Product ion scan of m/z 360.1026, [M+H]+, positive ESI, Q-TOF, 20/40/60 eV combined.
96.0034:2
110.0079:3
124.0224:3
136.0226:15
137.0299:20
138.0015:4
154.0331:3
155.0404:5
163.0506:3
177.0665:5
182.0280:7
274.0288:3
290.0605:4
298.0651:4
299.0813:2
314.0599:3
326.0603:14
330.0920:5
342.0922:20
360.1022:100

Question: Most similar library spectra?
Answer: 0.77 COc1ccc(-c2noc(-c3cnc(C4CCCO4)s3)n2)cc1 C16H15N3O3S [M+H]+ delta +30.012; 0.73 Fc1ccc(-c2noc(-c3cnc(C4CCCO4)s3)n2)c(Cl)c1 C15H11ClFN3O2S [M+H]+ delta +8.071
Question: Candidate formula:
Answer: C17H17N3O4S
Question: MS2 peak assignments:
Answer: 342.0922 C17H16N3O3S+; 330.0920 C16H16N3O3S+; 326.0603 C16H12N3O3S+; 177.0665 C9H9N2O2+; 155.0404 C7H9NOS+; 138.0015 C6H4NOS+; 137.0299 C7H7NS+; 136.0226 C7H6NS+
Question: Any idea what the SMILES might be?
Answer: COc1ccc(-c2noc(-c3cnc(C4CCCO4)s3)n2)cc1OC
